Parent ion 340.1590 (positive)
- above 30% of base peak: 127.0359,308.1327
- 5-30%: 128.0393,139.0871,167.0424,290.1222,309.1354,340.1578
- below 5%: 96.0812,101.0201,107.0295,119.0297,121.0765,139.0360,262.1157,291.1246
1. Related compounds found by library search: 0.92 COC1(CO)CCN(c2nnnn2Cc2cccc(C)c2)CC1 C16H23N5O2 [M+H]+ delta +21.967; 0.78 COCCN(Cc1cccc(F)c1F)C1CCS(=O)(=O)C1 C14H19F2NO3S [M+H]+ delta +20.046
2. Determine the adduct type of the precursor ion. [M+H]+
3. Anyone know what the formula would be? C15H19F2N5O2
4. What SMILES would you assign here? COC1(CO)CCN(c2nnnn2Cc2cc(F)ccc2F)CC1
5. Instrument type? Bruker timsTOF Pro 2
6. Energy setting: 20/40/60 eV combined
7. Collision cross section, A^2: 172.9
